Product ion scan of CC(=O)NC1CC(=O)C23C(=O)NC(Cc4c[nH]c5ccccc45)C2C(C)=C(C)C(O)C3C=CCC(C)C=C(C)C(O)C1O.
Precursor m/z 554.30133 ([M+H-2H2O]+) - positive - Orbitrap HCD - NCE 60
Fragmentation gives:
mz,intensity,formula
130.06494,100,C9H8N+
174.09088,21,
185.07072,46,C11H9N2O+
198.09119,17,
